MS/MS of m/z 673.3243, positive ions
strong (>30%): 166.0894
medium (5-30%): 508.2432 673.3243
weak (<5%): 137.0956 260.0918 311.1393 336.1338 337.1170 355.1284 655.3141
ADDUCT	[M+H-H2O]+
FORMULA	C34H50N4O9S
PRECURSOR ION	C34H49N4O8S+
FRAGMENTS	508.2432 C28H34N3O6+; 166.0894 C6H16NO2S+
SMILES	CCN(CC)CCS(=O)(=O)C1CCN2C(=O)c3coc(n3)CC(=O)CC(O)C=C(C)C=CCNC(=O)C=CC(C)C(C(C)C)OC(=O)C12
NAME	Dalfopristin
INSTRUMENT	Orbitrap ID-X
COLLISION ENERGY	NCE 20
